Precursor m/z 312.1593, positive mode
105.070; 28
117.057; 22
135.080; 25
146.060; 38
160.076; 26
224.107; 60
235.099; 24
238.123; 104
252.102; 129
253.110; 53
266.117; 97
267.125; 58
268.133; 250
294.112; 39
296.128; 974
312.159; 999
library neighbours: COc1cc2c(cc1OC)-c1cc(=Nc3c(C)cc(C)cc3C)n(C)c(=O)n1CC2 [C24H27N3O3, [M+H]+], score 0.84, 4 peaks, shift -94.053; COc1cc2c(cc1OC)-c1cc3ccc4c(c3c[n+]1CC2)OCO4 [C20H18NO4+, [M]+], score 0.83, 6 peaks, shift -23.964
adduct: [M+H]+
neutral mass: 311.1521
candidate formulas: C19H21NO3 (-0.4 ppm), C14H22ClN5O (+2.4 ppm), C13H22N5O2P (+2.9 ppm), C12H27ClN3O2P (-2.9 ppm), C16H22FNO4 (-4.1 ppm); 16 CHNOPSFCl formulas within 5 ppm
formula: C19H21NO3
precursor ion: C19H22NO3+
fragments: 296.128 C18H18NO3+, 268.133 C17H18NO2+, 266.117 C17H16NO2+, 252.102 C16H14NO2+, 238.123 C16H16NO+
groups: methoxy, benzene ring
smiles: c1c(CC2=NCCc3cc(OC)ccc32)ccc(OC)c1OC
name: 1-(3,4-dimethoxybenzyl)-6-methoxy-3,4-dihydroisoquinoline
instrument: Orbitrap ID-X, MSn scans merged into one pseudo-MS2
collision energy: merged NCE 20/40/60
